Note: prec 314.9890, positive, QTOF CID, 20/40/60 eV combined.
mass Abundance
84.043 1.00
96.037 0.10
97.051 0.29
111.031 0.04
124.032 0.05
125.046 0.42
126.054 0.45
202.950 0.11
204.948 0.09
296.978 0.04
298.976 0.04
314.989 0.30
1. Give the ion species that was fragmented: [M+H]+
2. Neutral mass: 313.9815
3. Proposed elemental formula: C10H8BrFN4O2
4. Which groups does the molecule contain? amide; benzene ring; aryl fluoride; aryl bromide
5. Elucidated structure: O=C(COc1ccc(Br)cc1F)Nc1nnc[nH]1
